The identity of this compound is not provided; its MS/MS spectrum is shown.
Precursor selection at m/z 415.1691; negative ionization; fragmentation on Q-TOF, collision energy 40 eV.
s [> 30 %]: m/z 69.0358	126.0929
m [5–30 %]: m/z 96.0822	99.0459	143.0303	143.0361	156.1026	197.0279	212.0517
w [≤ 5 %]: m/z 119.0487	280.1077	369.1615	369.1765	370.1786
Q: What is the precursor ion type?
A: [M+HCOO]-
Q: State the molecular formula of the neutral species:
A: C18H24F2N2O4
Q: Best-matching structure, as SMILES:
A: CC(NC(=O)N1CCOC2(CCOCC2)C1)c1ccc(OC(F)F)cc1
